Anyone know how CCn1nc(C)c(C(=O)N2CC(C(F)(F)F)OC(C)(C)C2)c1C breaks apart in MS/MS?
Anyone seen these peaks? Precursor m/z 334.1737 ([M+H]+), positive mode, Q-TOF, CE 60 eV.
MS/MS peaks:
>30%: m/z 74.0042 / 88.0198 / 122.0477 [C6H6N2O+] / 123.0556 [C6H7N2O+] / 156.0271 [C4H5F3NO2+]
5-30%: m/z 95.0609 [C5H7N2+] / 138.0163 [C4H3F3NO+] / 151.0870 [C8H11N2O+]
